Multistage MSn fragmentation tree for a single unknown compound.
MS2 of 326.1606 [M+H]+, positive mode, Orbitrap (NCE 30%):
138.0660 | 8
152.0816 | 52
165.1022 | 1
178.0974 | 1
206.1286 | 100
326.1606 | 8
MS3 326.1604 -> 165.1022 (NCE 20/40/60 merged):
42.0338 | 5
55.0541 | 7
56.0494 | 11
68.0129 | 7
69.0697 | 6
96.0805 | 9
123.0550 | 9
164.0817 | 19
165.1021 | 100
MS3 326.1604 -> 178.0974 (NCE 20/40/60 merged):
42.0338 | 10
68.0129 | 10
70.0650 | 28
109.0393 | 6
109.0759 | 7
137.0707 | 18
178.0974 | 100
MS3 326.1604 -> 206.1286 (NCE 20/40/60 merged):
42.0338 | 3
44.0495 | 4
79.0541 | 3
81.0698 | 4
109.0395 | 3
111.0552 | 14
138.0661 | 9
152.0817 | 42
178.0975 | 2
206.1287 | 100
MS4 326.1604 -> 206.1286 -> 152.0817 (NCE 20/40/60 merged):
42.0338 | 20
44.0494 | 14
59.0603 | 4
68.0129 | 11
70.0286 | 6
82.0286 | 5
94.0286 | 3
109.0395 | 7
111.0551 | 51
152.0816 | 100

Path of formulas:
C17H20N5O2+ -(C8H7N3O)-> C9H13N2O+
C17H20N5O2+ -(C8H8N2O)-> C9H12N3O+
C17H20N5O2+ -(C6H4N2O)-> C11H16N3O+ -(C4H6)-> C7H10N3O+
Q: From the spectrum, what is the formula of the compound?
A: C17H19N5O2
Q: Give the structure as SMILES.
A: COc1cc(N2CCCC(COc3cc(C#N)ccn3)C2)ncn1
